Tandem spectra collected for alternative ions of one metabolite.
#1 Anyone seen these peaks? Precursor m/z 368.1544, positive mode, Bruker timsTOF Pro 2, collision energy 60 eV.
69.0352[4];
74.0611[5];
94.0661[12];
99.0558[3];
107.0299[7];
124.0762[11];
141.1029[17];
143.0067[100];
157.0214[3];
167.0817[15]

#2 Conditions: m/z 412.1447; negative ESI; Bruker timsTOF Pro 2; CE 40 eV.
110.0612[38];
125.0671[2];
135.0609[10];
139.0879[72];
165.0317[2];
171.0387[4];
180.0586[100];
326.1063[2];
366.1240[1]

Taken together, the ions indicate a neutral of 367.1471 from 368.1544 as [M+H]+, 367.1465 from 412.1447 as [M+HCOO]-.
1. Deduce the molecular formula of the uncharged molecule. C18H23ClFN3O2
2. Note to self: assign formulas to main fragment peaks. from the [M+HCOO]- precursor, 180.0586 C10H11ClN-; 171.0387 C9H9ClF-; 139.0879 C7H11N2O-; 135.0609 C9H8F-; 110.0612 C6H8NO-
3. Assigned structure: CC(C)(CNC(=O)N1CC(NC(=O)C2CC2)C1)c1cccc(Cl)c1F
